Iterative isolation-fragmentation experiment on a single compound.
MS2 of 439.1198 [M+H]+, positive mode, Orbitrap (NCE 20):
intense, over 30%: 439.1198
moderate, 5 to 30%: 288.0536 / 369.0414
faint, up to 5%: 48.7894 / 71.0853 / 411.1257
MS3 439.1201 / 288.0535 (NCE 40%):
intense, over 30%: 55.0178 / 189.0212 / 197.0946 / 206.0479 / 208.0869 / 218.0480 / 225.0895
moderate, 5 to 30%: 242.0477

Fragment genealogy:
C19H24ClN4O4S+, minus C5H13NO2S gives C14H11ClN3O2+
1. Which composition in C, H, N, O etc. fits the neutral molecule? C19H23ClN4O4S
2. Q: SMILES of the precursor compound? Cc1nn2c(c1-c1ccc(Cl)c(S(=O)(=O)NCCC(C)C)c1)NC(=O)CCC2=O
